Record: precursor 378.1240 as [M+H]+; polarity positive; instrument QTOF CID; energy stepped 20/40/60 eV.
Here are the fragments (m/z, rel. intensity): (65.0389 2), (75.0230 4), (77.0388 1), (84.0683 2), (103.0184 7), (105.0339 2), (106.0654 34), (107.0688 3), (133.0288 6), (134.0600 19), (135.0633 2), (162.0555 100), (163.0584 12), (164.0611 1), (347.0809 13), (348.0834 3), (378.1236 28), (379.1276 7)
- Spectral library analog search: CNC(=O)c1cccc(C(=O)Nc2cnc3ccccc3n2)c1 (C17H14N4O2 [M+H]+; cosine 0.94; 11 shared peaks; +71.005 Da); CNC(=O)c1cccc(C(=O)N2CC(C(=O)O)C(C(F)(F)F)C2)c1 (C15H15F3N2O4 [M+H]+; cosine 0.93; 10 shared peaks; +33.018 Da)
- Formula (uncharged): C16H19N5O4S
- Please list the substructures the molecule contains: amide; sulfonamide; benzene ring; piperazine; pyrazole
- Resolved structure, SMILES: CNC(=O)c1cccc(C(=O)N2CCN(S(=O)(=O)c3cc[nH]n3)CC2)c1
- Identify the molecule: N-methyl-3-[4-(1H-pyrazole-3-sulfonyl)piperazine-1-carbonyl]benzamide
